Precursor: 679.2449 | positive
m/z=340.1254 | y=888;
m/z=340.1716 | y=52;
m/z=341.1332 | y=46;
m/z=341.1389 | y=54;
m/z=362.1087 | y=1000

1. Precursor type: [2M+H]+
2. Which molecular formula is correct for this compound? C16H16F3N3O2
3. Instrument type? Bruker timsTOF Pro 2
4. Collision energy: 20/40/60 eV combined
5. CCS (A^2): 232.9
